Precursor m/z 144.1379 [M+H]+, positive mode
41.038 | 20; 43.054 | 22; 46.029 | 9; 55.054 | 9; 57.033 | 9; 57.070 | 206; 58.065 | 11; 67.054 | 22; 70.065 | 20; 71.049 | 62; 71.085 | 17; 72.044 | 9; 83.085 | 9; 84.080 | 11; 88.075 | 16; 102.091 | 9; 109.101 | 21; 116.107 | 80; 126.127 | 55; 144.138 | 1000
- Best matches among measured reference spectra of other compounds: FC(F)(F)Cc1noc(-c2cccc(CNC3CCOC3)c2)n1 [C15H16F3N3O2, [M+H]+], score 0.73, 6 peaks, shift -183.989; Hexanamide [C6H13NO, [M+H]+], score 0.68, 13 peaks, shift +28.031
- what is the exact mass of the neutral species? 143.1310
- Formula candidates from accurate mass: C8H17NO (-2.7 ppm)
- Elemental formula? C8H17NO
- Which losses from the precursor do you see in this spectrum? C2H4 (ethylene) to 116.107
- Structure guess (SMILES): CCCC(CCC)C(N)=O
- Name: Valpromide
- MS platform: Orbitrap ID-X
- CE: 20% (normalized)
